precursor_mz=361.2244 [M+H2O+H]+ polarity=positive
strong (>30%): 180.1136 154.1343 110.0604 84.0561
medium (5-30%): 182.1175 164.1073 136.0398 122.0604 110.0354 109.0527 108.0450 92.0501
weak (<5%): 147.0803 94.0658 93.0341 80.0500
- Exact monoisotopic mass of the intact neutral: 342.2056
- Which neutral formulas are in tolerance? C19H26N4O2 (+2.9 ppm), C15H31FO7 (+3.4 ppm), C19H34OS2 (+4.2 ppm), C9H30N10S2 (-9.0 ppm); 32 CHNOPSFCl formulas within 10 ppm
- Proposed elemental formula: C19H26N4O2
- Annotate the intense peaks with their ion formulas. 180.1136 C9H14N3O+, 154.1343 C8H16N3+, 84.0561 C3H6N3+
- Write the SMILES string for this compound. CC(C)CCn1ccc(NC(=O)N2Cc3ccccc3OCC2C)n1
- Compound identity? 3-methyl-N-[1-(3-methylbutyl)-1H-pyrazol-3-yl]-2,3,4,5-tetrahydro-1,4-benzoxazepine-4-carboxamide
- Instrument: Bruker timsTOF Pro 2
- Which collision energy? 40 eV
- CCS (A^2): 194.5
